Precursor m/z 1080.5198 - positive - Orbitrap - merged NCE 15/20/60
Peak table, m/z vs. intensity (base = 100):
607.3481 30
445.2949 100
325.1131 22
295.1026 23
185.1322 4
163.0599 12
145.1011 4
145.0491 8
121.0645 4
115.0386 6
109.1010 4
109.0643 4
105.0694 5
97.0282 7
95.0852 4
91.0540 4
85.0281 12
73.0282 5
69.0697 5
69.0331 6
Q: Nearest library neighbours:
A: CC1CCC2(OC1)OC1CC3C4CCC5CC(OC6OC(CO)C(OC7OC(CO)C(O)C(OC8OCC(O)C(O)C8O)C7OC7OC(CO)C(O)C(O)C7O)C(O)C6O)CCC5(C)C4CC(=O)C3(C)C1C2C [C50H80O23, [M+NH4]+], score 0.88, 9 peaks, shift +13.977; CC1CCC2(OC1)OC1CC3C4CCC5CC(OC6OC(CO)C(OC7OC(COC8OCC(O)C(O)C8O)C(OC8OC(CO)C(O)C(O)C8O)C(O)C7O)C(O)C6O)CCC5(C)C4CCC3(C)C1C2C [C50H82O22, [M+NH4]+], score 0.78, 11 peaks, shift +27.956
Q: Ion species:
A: [M+NH4]+
Q: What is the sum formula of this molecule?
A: C50H78O24
Q: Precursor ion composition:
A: C50H82NO24+
Q: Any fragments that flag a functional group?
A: 69.0697 = prenyl cation
Q: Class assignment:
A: Steroidal glycosides
Q: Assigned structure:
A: CC1CCC2(OC1)OC1CC3C4CCC5CC(OC6OC(CO)C(OC7OC(CO)C(O)C(OC8OCC(O)C(O)C8O)C7OC7OC(CO)C(O)C(O)C7O)C(O)C6O)C(O)CC5(C)C4=CC(=O)C3(C)C1C2C
